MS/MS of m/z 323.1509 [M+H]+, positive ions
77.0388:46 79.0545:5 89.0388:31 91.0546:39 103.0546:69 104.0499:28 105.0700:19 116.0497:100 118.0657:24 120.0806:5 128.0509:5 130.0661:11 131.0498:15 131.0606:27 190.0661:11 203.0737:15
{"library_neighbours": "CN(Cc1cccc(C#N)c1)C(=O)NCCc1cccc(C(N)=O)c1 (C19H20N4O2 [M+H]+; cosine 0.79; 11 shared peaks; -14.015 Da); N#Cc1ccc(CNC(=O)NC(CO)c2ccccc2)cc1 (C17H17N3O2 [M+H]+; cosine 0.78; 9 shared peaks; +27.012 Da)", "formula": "C18H18N4O2", "fragments": "116.0497 C8H6N+; 103.0546 C8H7+; 77.0388 C6H5+", "smiles": "C(#N)c1ccc(CNC(=O)NCCc2cccc(C(N)=O)c2)cc1", "instrument": "Bruker timsTOF Pro 2", "collision_energy": "60 eV", "ccs": "169.0"}
